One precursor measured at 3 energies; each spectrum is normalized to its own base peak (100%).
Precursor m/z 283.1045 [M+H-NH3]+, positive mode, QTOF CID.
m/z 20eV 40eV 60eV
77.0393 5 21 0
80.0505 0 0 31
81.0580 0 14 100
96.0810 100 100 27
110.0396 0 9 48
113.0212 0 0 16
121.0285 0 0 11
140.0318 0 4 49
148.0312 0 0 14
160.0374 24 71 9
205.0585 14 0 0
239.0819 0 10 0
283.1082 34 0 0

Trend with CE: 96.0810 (C6H10N+) dominant early, 81.0580 (C5H7N+) dominant late.
So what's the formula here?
C14H16F3N3O
Molecular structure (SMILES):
NC1CC12CC(NC(=O)Cc1cccc(C(F)(F)F)n1)C2
